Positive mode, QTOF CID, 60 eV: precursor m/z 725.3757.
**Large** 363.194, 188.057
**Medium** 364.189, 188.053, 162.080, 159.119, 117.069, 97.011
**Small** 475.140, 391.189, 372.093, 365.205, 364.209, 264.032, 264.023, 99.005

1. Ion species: [2M+H]+
2. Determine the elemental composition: C20H22N6O
3. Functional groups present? urea, benzene ring, pyrazole, pyrimidine
4. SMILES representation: O=C(NCC1CCc2ccccc2CC1)Nc1cnn(-c2ncccn2)c1
